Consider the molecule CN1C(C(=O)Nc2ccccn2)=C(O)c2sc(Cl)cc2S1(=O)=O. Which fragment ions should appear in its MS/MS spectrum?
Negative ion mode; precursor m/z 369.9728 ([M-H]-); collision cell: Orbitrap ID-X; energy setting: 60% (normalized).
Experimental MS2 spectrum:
HIGH, over 30% at m/z 93.045 [C5H5N2-],94.996,150.001 [C7H4NOS-],170.954.
MID, 5 to 30% at m/z 56.980,116.957 [C4H2ClS-],122.007,134.978.
